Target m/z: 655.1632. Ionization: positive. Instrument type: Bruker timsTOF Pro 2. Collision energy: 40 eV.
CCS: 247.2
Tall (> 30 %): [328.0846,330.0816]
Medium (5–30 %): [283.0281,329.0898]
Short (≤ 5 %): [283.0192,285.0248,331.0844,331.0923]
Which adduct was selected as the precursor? [2M+H]+. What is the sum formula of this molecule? C17H14ClN3O2. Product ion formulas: 328.0846 C17H15ClN3O2+.
